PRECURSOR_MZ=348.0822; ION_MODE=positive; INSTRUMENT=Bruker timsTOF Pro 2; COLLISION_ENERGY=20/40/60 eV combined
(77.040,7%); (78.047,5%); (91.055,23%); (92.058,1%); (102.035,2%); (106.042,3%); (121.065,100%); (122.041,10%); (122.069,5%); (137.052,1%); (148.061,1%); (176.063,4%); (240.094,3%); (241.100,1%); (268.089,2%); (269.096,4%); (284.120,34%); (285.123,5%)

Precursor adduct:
[M+H]+
Which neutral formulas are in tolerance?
C16H14FN3O3S (+2.7 ppm), C12H14FN3O8 (-4.5 ppm), C13H18FN3O3S2 (-7.0 ppm); 101 CHNOPSFCl formulas within 10 ppm
What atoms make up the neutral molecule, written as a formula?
C16H14FN3O3S
List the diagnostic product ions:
91.055 = benzyl/tropylium
Structure, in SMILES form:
C(c1cccc(OC)c1)S(=O)(=O)c1nnc(-c2ccccc2F)[nH]1
